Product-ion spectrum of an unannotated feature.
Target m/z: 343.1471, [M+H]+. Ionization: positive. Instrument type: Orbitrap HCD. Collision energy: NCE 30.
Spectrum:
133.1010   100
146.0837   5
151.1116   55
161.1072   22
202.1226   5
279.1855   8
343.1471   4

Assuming [M+H]+, subtracting the adduct gives 343.1471 - 1.0073 = 342.1398 Da for the neutral.
29 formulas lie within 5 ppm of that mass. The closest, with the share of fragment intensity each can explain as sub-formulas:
C9H20F2N8O2S +0.1 ppm, 100%
C19H22N2O2S -1.1 ppm, 100%
C16H20F2N2O4 +2.1 ppm, 96%
C12H19FN8OS +3.4 ppm, 96%
Tied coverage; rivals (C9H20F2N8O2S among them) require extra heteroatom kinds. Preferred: C19H22N2O2S, -1.1 ppm, RDBE 10.
With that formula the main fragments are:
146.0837 C9H10N2+, loss of C10H13O2S
133.1010 C10H13+, loss of C9H10N2O2S
Fragment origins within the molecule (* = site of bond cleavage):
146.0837 *n1cnc2cc(C)c(C)cc21
133.1010 *c1c(C)c(C)cc(C)c1C
Conclusion: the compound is c12cc(C)c(C)cc1n(S(=O)(=O)c1c(C)c(C)cc(C)c1C)cn2, formula C19H22N2O2S.
